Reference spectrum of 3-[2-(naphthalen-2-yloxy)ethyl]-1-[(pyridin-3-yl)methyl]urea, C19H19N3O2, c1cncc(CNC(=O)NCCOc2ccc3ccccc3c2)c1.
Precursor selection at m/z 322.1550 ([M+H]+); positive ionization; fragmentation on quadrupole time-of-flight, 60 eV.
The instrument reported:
S (above 30% of base peak): 92.0498 [C6H6N+], 93.0576 [C6H7N+], 107.0607 [C6H7N2+], 135.0558 [C7H7N2O+]
M (5-30%): 65.0386, 79.0415 [C5H5N+], 80.0495 [C5H6N+], 127.0557 [C10H7+]
W (below 5%): 117.0445 [C7H5N2+], 117.0702 [C9H9+], 121.0400, 150.0666 [C7H8N3O+]
CCS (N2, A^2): 167.1
